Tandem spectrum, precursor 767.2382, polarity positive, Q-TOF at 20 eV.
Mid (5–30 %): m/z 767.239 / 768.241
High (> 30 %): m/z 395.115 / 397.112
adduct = [2M+Na]+
formula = C20H21ClN2O3
rdbe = 11
